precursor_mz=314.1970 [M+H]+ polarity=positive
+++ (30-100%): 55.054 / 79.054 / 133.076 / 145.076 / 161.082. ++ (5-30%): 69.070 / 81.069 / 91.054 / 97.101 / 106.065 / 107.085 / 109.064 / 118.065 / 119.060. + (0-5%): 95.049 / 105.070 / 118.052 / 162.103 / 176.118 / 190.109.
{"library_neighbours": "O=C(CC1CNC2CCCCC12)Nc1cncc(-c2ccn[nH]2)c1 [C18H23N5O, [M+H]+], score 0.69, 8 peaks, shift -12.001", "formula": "C17H23N5O", "fragments": "161.082 C8H9N4+, 107.085 C8H11+, 81.069 C6H9+, 79.054 C6H7+, 55.054 C4H7+", "smiles": "Cc1ccc(-n2nnnc2CNC(=O)CCC2CCCC2)cc1", "instrument": "Orbitrap ID-X", "collision_energy": "NCE 60"}
